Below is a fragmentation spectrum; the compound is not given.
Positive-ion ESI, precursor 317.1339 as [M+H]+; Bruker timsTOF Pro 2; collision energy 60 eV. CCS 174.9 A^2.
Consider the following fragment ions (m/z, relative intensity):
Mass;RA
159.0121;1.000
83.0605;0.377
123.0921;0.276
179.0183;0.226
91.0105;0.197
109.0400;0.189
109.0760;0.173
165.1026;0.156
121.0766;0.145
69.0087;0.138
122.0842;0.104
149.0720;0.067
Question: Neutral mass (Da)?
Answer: 316.1259
Question: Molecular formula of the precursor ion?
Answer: C12H16F3N6O+
Question: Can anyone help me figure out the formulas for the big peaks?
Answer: 159.0121 C4HF2N4O+; 123.0921 C7H11N2+; 83.0605 C4H7N2+
Question: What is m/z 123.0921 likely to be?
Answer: C7H11N2+
Question: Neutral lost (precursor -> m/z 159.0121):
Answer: C8H15FN2
Question: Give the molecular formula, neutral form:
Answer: C12H15F3N6O
Question: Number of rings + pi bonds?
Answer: 7
Question: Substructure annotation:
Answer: amide, pyrazole, trifluoromethyl
Question: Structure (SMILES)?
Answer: Cn1nc(C(C)(C)C)cc1C(=O)Nc1nnc(C(F)(F)F)[nH]1
